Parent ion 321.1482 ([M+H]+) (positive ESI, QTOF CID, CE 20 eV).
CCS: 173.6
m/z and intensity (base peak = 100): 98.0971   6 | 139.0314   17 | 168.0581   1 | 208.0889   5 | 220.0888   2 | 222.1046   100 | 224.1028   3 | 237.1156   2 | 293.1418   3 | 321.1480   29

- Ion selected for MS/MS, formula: C16H22ClN4O+
- Elemental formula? C16H21ClN4O
- Annotated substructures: alcohol, tertiary amine, benzene ring, piperidine, aryl chloride
- Structural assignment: OCc1cn(C2CCCN(CCc3ccc(Cl)cc3)C2)nn1
